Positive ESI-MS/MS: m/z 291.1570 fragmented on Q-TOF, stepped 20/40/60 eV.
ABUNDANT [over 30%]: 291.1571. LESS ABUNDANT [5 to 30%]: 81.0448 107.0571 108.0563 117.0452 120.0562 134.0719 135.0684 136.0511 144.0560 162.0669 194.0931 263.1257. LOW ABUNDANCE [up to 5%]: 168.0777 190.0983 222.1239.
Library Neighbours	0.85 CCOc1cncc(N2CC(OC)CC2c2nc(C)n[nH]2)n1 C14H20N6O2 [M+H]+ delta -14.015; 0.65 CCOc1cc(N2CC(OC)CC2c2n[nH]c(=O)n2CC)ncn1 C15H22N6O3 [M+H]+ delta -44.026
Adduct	[M+H]+
Formula	C13H18N6O2
Smiles	CCOc1cncc(N2CC(OC)CC2c2ncn[nH]2)n1
